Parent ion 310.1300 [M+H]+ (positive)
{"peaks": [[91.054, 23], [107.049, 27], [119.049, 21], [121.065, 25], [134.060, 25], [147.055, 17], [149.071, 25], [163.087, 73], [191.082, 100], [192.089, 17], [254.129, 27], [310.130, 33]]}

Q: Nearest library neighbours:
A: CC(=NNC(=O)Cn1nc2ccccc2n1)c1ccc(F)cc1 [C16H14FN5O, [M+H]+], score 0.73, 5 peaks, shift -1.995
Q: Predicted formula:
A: C16H15N5O2
Q: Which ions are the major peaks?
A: 191.082 C10H11N2O2+, 163.087 C9H11N2O+, 149.071 C8H9N2O+, 134.060 C8H8NO+, 107.049 C7H7O+
Q: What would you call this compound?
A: 2-(2H-benzotriazol-2-yl)-N'-[(E)-(2-methoxyphenyl)methylidene]acetohydrazide
Q: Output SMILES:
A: COc1ccccc1C=NNC(=O)Cn1nc2ccccc2n1
Q: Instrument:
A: Orbitrap ID-X, MSn scans merged into one pseudo-MS2
Q: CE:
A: NCE 20/30/40/60 merged
